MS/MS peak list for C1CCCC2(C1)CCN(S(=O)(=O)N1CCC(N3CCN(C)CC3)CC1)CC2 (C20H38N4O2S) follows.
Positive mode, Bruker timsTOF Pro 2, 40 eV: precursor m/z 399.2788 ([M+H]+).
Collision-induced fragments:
82.0654 5
84.0812 7
98.0843 18
99.0918 13
101.1077 10
148.0433 9
149.0394 5
152.1439 11
163.0540 19
182.1657 16
203.0853 9
245.1325 10
246.1276 100
248.1252 7
299.1793 54
399.2797 31
CCS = 198.8
